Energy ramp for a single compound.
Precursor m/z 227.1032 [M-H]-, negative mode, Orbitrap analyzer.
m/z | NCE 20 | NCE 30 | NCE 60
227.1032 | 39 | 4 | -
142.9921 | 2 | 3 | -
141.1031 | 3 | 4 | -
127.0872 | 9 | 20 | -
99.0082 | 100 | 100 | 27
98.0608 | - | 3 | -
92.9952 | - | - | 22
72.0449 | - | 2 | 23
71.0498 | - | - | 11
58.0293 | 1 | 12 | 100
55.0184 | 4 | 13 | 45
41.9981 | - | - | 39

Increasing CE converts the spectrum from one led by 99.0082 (C4H3O3-) to one led by 58.0293 (C2H4NO-).
formula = C10H16N2O4
smiles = CC(=O)N1CCN(C(=O)CCC(=O)O)CC1
